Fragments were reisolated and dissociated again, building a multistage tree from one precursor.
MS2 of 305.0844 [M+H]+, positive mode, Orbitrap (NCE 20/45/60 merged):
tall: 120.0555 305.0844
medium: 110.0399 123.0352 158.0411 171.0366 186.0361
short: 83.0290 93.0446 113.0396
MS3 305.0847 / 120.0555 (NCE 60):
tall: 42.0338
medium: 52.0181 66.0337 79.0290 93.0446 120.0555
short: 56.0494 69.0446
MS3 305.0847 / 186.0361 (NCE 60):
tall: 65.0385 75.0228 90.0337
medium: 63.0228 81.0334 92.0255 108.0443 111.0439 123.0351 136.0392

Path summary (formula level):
C14H11F2N4O2+, minus C8H5F2NO2 gives C6H6N3+
C14H11F2N4O2+, minus C6H5N3 gives C8H6F2NO2+
Molecular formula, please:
C14H10F2N4O2
What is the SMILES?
O=C(Nc1cccc(OC(F)F)c1)c1ccc2nccn2n1
